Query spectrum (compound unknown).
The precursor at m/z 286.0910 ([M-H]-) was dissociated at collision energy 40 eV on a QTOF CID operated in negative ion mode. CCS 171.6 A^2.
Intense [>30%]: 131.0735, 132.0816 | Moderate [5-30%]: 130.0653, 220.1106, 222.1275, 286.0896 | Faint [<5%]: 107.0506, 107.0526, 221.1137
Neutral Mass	287.0980
Fragments	132.0816 C9H10N-, 131.0735 C9H9N-, 130.0653 C9H8N-
Formula	C16H17NO2S
Groups	aniline nitrogen; sulfonamide; benzene ring
Name	N-(2,3-dihydro-1H-inden-5-yl)-4-methylbenzene-1-sulfonamide
Smiles	Cc1ccc(S(=O)(=O)Nc2ccc3c(c2)CCC3)cc1
